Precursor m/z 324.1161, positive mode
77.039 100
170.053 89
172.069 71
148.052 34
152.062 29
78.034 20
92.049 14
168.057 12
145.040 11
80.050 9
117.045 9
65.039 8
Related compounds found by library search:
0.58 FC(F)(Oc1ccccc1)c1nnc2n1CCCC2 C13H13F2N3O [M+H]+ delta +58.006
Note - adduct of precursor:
[M+H]+
From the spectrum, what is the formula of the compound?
C15H15F2N3O3
rdbe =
9
Name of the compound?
methyl 3-[difluoro(phenoxy)methyl]-5H,6H,7H,8H-[1,2,4]triazolo[4,3-a]pyridine-7-carboxylate
Structure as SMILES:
O(c1ccccc1)C(F)(F)c1nnc2n1CCC(C(=O)OC)C2
MS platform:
Bruker timsTOF Pro 2
Which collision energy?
60 eV
CCS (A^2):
169.8
